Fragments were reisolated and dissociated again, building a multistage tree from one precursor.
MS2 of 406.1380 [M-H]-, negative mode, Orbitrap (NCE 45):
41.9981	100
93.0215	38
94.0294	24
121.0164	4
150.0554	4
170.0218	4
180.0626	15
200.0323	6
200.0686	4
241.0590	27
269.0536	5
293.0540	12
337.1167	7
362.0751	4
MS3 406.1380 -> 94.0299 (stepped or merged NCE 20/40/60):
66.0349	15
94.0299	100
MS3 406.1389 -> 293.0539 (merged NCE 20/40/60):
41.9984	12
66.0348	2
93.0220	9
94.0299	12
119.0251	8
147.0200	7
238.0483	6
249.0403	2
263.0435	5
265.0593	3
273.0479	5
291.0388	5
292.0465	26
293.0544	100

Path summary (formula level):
C20H19F3N3O3- -(C15H15F3N2O2)-> C5H4NO-
C20H19F3N3O3- -(C6H11NO)-> C14H8F3N2O2-
Formula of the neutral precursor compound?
C20H20F3N3O3
Molecular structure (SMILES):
O(c1cncc(C(=O)N2CCNC(=O)C2c2ccc(C(F)(F)F)cc2)c1)C(C)C
